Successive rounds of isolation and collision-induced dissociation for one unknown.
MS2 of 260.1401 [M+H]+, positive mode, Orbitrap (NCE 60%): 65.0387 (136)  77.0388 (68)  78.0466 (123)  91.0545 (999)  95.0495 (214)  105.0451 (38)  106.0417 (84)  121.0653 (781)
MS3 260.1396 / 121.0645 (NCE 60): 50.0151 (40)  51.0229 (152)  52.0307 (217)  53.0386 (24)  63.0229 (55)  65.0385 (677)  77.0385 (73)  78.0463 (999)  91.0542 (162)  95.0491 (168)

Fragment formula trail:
C14H18N3O2+, minus C6H9N3O gives C8H9O+
Formula	C14H17N3O2
Smiles	COc1cccc(CN(C)C(=O)c2[nH]ncc2C)c1
